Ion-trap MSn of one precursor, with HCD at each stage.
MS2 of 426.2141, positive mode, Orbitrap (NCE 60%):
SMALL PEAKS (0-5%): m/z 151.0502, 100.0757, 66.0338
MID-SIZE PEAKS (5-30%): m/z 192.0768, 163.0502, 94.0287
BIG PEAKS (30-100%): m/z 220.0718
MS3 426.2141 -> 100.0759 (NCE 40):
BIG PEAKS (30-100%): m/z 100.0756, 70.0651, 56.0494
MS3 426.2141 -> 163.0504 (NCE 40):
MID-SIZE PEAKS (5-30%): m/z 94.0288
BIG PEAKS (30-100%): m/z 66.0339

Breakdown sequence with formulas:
C22H28N5O4+ -(C17H18N4O3)-> C5H10NO+
C22H28N5O4+ -(C14H21N3O2)-> C8H7N2O2+
Fragmented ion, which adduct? [M+H]+
What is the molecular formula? C22H27N5O4
Elucidated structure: Cn1c(=O)c2cc(C(=O)Nc3ccc(CCN4CCOCC4)cc3)n(C)c2n(C)c1=O
